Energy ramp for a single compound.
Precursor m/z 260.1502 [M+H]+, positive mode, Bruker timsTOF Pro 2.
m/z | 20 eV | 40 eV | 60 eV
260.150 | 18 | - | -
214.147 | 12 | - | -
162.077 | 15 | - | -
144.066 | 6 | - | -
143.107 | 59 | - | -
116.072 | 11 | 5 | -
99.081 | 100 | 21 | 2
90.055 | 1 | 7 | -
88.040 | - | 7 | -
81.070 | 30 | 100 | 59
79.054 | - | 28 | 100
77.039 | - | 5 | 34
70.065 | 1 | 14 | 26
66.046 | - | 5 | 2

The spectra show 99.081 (C6H11O+) as the strongest signal at low energy, with 79.054 (C6H7+) taking its place at high energy.
1. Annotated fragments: 162.077 C6H12NO4+, 143.107 C8H15O2+, 116.072 C5H10NO2+, 99.081 C6H11O+, 81.070 C6H9+, 79.054 C6H7+, 77.039 C6H5+, 70.065 C4H8N+
2. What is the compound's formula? C12H21NO5
3. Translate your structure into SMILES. CC(NC(=O)C(C)OCC1CCCCO1)C(=O)O
